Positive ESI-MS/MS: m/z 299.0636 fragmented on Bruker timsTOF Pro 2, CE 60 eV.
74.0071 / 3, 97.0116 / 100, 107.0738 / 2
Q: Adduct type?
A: [M+H]+
Q: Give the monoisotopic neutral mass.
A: 298.0558
Q: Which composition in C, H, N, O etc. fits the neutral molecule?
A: C11H14N4O2S2
Q: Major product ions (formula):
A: 97.0116 C5H5S+
Q: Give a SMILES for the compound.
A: CN(Cc1cccs1)C(=O)CSc1n[nH]c(=O)n1C
